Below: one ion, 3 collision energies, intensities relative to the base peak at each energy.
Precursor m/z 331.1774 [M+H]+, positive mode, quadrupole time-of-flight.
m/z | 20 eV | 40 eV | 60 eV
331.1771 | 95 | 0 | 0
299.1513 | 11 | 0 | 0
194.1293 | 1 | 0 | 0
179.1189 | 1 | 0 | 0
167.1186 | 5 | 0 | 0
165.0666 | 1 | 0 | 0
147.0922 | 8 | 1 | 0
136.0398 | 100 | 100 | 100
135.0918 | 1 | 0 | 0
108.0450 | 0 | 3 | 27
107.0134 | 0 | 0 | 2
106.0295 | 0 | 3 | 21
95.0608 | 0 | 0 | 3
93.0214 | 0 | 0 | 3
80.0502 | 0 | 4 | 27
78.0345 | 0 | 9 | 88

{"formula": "C17H22N4O3", "smiles": "COCC1CN(C(=O)c2cccnc2OC)CC1c1cnn(C)c1", "name": "2-methoxy-3-[(3S,4R)-3-(methoxymethyl)-4-(1-methyl-1H-pyrazol-4-yl)pyrrolidine-1-carbonyl]pyridine"}
